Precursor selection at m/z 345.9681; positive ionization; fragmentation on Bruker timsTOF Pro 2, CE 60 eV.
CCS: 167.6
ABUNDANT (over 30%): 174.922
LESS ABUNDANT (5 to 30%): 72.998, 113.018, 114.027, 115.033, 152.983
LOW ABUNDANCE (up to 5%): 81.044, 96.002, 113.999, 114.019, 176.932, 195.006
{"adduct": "[M+H]+", "formula": "C11H12BrN3OS2", "groups": "amide, aniline nitrogen, thiophene, thiazole, aryl bromide", "smiles": "CNc1ncc(C(=O)N(C)Cc2sccc2Br)s1"}
